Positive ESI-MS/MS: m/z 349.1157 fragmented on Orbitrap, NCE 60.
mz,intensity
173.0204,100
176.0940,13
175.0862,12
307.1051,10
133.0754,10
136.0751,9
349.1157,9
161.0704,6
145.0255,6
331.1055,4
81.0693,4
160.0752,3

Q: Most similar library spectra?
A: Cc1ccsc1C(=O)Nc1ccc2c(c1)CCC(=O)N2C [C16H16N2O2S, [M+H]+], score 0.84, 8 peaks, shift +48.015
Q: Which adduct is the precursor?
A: [M+H]+
Q: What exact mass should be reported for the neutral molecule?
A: 348.1086
Q: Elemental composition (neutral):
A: C18H15F3N2O2
Q: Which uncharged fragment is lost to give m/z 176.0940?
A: C8H4F3O
Q: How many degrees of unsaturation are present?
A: 11
Q: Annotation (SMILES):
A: CN1C(=O)CCc2cc(NC(=O)c3ccc(C(F)(F)F)cc3)ccc21
